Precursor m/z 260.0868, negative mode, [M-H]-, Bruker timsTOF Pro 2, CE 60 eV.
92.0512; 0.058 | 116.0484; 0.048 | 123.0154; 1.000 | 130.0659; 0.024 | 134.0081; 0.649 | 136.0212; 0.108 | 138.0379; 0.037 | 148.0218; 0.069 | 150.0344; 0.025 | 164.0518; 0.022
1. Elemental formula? C13H15N3OS
2. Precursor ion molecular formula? C13H14N3OS-
3. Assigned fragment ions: 148.0218 C8H6NS-, 136.0212 C7H6NS-, 134.0081 C7H4NS-, 123.0154 C6H5NS-, 92.0512 C6H6N-
4. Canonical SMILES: N#CCCNC(=O)CN1CCSc2ccccc21
5. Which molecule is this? N-(2-cyanoethyl)-2-(3,4-dihydro-2H-1,4-benzothiazin-4-yl)acetamide
